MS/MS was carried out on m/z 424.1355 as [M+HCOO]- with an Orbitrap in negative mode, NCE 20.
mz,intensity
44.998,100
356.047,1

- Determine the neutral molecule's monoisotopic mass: 379.1366
- Formulas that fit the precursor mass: C18H22FN3O3S (+1.9 ppm), C9H27FN7O2PS2 (-4.3 ppm), C12H23FN7O2PS (+4.6 ppm); 55 CHNOPSFCl formulas within 5 ppm
- Chemical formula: C18H22FN3O3S
- Tentative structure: Cn1cc(C2CS(=O)(=O)CCCN2C(=O)CCc2ccccc2F)cn1
